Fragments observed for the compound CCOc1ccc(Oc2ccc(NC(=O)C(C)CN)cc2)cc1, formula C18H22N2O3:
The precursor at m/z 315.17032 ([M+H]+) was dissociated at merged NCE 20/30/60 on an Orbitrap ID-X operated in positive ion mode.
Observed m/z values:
81.03336:7[C5H5O+] 86.06001:3[C4H8NO+] 93.05719:13[C6H7N+] 109.02831:41[C6H5O2+] 157.06474:5[C11H9O+] 201.07857:5[C12H11NO2+] 230.11779:100[C14H16NO2+] 268.13358:6[C17H18NO2+] 315.17071:4[C18H23N2O3+]
